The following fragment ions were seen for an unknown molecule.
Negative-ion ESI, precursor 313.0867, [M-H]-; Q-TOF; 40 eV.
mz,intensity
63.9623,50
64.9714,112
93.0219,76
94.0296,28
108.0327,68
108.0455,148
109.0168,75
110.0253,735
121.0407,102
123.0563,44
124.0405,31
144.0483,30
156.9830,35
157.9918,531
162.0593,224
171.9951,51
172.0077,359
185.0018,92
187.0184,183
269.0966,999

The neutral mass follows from [M-H]- as 313.0867 + 1.0073 = 314.0940 Da.
For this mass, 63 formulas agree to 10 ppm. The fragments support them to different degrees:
C13H18N2O5S +1.1 ppm, 100%
C11H20F2N2O2S2 +1.8 ppm, 97%
C8H19ClN6O3S +3.8 ppm, 97%
In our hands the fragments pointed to C13H18N2O5S: +1.1 ppm, RDBE 6.
Assigned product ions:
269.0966 C12H17N2O3S-, loss of carbon dioxide (CO2)
187.0184 C6H7N2O3S-, loss of C7H10O2
185.0018 C6H5N2O3S-, loss of C7H12O2
172.0077 C6H6NO3S-, loss of C7H11NO2
162.0593 C6H12NO2S-, loss of C7H5NO3
157.9918 C5H4NO3S-, loss of C8H13NO2
108.0455 C6H6NO-, loss of C7H11NO4S
93.0219 C5H3NO-, loss of C8H14NO4S
64.9714 HO2S-, loss of C13H16N2O3
Fragment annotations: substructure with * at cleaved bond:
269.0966 *CC1CCCCN1S(=O)(=O)c1cncc(OC)c1
187.0184 *N(*)S(=O)(=O)c1cncc(OC)c1
185.0018 *N(*)S(=O)(=O)c1cncc(OC)c1
172.0077 *S(=O)(=O)c1cncc(OC)c1
The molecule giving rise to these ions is COc1cncc(S(=O)(=O)N2CCCCC2CC(=O)O)c1 (C13H18N2O5S).
